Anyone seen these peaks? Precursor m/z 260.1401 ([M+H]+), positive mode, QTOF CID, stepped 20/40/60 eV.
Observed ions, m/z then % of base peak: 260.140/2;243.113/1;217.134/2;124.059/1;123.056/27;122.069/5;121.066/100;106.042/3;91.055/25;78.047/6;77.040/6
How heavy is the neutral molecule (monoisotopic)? 259.1321. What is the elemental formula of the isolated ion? C14H18N3O2+. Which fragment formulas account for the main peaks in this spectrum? 123.056 C6H7N2O+; 121.066 C8H9O+; 91.055 C7H7+; 78.047 C6H6+; 77.040 C6H5+. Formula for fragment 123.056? C6H7N2O+. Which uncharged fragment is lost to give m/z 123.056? C8H11NO. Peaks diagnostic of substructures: 91.055 = benzyl/tropylium; 77.040 = phenyl. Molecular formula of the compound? C14H17N3O2. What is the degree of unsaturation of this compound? 8. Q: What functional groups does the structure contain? amide, methoxy, benzene ring, pyrazole. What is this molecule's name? N-[(3-methoxyphenyl)methyl]-1,5-dimethyl-1H-pyrazole-3-carboxamide. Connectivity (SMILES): Cn1nc(C(=O)NCc2cccc(OC)c2)cc1C.
